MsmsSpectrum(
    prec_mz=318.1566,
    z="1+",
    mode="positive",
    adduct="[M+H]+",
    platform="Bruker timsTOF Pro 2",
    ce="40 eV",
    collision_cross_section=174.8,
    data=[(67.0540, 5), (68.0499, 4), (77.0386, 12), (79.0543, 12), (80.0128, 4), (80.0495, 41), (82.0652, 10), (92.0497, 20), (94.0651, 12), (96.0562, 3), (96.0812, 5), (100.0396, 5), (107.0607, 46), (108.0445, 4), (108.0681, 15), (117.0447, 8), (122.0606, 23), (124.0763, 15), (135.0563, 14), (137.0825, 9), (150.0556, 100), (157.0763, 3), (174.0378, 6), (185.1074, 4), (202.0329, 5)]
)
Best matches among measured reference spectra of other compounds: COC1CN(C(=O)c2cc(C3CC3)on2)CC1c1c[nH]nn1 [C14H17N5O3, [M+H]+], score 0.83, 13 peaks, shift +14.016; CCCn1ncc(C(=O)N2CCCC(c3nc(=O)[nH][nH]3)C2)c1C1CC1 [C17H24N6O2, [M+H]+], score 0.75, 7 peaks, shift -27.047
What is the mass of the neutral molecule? 317.1488
Give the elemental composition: C15H19N5O3
Interpreted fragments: 150.0556 C8H8NO2+, 107.0607 C6H7N2+, 80.0495 C5H6N+
Connectivity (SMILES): C1C(c2c[nH]nn2)C(OC)CN1C(=O)c1noc2c1CCCC2
Substance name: 3-[(3S,4S)-3-methoxy-4-(1H-1,2,3-triazol-4-yl)pyrrolidine-1-carbonyl]-4,5,6,7-tetrahydro-1,2-benzoxazole
